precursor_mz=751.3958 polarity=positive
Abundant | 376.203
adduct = [2M+H]+
formula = C23H25N3O2
rdbe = 13
instrument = Bruker timsTOF Pro 2
collision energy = stepped 20/40/60 eV
ccs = 288.6
